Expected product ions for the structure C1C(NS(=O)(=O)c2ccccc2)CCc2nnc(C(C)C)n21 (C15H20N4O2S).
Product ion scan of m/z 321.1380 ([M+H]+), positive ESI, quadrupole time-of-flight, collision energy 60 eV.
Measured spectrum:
strong (>30%): 77.0393 110.0721 125.0952 138.1033 148.0877
medium (5-30%): 78.0363 122.0718 123.0796 124.0870 136.0872 152.1186 164.1192
CCS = 171.8
